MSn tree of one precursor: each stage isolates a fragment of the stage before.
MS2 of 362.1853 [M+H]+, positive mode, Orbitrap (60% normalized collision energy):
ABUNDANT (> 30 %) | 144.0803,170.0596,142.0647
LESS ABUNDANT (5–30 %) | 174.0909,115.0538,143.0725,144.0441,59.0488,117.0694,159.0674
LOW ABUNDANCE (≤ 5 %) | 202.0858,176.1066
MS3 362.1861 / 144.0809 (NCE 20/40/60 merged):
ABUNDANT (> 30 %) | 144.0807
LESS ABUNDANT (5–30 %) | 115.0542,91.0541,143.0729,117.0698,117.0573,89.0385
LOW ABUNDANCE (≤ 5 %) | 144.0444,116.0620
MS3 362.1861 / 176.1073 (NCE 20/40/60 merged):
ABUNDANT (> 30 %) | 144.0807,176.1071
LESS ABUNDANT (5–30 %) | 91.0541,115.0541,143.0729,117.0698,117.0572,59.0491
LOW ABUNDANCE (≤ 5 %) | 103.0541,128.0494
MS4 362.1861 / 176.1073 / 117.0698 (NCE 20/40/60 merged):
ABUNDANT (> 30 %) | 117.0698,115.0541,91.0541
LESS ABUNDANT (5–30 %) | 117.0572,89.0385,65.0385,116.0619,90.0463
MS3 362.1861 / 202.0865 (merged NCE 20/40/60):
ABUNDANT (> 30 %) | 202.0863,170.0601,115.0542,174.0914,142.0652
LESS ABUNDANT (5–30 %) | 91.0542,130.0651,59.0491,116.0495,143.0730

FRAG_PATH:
C22H24N3O2+, minus C12H14N2O2 gives C10H10N+
C22H24N3O2+, minus C11H10N2O gives C11H14NO+, minus C2H5NO gives C9H9+
C22H24N3O2+, minus C10H12N2 gives C12H12NO2+
Question: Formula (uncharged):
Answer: C22H23N3O2
Question: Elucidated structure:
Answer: COCCn1c(C(=O)NCCc2c[nH]c3ccccc23)cc2ccccc21
